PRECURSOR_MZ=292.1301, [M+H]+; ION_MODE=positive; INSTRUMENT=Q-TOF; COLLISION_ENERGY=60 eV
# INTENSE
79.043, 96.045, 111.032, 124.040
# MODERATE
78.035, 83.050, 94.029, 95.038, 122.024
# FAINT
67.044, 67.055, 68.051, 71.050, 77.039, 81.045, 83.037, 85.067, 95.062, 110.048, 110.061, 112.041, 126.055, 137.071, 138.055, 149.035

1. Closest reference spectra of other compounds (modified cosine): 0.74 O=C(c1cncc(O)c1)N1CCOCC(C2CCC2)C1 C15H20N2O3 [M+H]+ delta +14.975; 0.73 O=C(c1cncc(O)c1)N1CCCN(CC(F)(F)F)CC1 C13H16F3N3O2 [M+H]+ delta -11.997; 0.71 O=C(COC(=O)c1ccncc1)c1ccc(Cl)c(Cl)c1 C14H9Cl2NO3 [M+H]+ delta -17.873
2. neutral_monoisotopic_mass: 291.1219
3. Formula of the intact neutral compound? C14H17N3O4
4. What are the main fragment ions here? 124.040 C6H6NO2+, 111.032 C5H5NO2+, 96.045 C5H6NO+, 94.029 C5H4NO+, 79.043 C5H5N+
5. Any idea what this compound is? 2-methoxy-3-{[5-(oxan-3-yl)-1,3,4-oxadiazol-2-yl]methoxy}pyridine
6. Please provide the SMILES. COc1ncccc1OCc1nnc(C2CCCOC2)o1
